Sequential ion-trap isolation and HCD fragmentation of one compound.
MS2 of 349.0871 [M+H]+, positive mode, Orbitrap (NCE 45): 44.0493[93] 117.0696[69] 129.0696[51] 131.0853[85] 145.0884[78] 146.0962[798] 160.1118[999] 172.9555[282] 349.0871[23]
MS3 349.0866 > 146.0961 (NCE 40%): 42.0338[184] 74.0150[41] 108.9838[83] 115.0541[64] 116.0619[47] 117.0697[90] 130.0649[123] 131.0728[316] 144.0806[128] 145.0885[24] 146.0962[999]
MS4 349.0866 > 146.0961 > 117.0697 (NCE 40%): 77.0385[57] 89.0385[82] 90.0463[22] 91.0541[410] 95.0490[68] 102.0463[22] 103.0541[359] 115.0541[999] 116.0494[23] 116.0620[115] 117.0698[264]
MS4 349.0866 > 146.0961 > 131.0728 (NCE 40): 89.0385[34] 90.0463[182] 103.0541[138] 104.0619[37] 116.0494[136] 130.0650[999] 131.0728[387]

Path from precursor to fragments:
C18H19Cl2N2O+ -(C8H7Cl2NO)-> C10H12N+ -(CH3N)-> C9H9+
C18H19Cl2N2O+ -(C8H7Cl2NO)-> C10H12N+ -(CH3)-> C9H9N+
Question: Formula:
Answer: C18H18Cl2N2O
Question: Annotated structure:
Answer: CN1CCc2ccccc2C1CNC(=O)c1ccc(Cl)c(Cl)c1
Question: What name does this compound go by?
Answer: BPR1M97
